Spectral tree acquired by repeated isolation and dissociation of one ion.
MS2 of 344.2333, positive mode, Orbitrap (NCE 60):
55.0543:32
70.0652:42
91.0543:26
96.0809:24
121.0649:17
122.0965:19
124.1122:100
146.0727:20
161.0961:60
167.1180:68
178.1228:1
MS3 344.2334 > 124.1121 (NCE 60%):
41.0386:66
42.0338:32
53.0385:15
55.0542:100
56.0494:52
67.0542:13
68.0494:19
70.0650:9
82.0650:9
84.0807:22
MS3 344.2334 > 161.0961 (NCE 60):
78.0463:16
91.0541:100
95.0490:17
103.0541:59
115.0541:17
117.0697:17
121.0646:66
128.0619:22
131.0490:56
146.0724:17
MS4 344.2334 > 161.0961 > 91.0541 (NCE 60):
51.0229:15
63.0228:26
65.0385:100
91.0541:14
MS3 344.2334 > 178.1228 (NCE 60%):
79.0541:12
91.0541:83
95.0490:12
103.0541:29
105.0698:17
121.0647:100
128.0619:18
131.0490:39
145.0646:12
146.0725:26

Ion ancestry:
C20H30N3O2+ -(C12H16N2O2)-> C8H14N+
C20H30N3O2+ -(C9H17N3O)-> C11H13O+ -(C4H6O)-> C7H7+
C20H30N3O2+ -(C9H14N2O)-> C11H16NO+
Give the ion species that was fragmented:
[M+H]+
Molecular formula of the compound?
C20H29N3O2
What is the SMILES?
COc1ccc(C2CCN(C(=O)NC3CCN(C4CC4)CC3)C2)cc1
